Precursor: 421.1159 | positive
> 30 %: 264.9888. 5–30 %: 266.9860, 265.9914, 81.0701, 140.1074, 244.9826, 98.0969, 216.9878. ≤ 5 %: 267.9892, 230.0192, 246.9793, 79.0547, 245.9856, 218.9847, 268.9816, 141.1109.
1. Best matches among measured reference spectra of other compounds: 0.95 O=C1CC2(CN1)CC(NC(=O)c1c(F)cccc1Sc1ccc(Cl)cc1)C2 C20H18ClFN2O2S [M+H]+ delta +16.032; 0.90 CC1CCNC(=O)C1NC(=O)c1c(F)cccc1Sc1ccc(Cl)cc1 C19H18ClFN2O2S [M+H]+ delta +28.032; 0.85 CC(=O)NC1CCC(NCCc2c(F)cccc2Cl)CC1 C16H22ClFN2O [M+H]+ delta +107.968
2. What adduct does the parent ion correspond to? [M+H]+
3. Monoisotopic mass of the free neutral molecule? 420.1075
4. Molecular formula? C21H22ClFN2O2S
5. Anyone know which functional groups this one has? amide; benzene ring; aryl fluoride; aryl chloride
6. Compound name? 2-[(4-chlorophenyl)sulfanyl]-N-(4-acetamidocyclohexyl)-6-fluorobenzamide
7. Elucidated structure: CC(=O)NC1CCC(NC(=O)c2c(F)cccc2Sc2ccc(Cl)cc2)CC1
8. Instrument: Bruker timsTOF Pro 2
9. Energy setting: 40 eV
10. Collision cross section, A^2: 202.9
